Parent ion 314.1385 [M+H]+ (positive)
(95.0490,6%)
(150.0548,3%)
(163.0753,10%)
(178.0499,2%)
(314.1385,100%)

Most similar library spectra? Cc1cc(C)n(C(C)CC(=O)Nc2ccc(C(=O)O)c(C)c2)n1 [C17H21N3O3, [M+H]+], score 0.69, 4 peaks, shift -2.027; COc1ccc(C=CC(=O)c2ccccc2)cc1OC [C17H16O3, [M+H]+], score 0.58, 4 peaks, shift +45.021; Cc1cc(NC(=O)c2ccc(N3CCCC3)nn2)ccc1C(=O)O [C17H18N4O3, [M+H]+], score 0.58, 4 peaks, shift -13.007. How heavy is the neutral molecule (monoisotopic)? 313.1314. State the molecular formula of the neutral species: C18H19NO4. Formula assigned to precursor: C18H20NO4+. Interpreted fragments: 163.0753 C10H11O2+; 95.0490 C6H7O+. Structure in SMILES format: C1COc2ccc(NC(=O)c3cccc(OCCC)c3)cc2O1. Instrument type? Orbitrap ID-X. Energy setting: NCE 20%.
